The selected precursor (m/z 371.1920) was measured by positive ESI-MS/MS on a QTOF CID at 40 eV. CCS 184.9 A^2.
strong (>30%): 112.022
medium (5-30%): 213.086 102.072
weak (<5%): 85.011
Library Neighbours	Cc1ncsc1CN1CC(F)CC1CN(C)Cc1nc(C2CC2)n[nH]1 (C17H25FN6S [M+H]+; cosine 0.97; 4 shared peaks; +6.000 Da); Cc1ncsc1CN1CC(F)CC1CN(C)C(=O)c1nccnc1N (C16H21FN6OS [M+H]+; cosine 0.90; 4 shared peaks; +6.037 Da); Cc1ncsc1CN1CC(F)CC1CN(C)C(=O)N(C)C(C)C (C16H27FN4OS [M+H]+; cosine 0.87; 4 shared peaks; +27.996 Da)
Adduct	[M+H]+
Candidate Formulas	C14H28F2N4O3S (-0.8 ppm), C17H27FN4O2S (+2.3 ppm), C16H31FO6S (+5.9 ppm), C17H24F2N4O3 (+8.3 ppm), C13H23FN10S (+9.5 ppm); 63 CHNOPSFCl formulas within 10 ppm
Formula	C17H27FN4O2S
Fragments	213.086 C10H14FN2S+; 102.072 C5H9FN+
Smiles	Cc1ncsc1CN1CC(F)CC1CN(C)CC(=O)N1CCOCC1
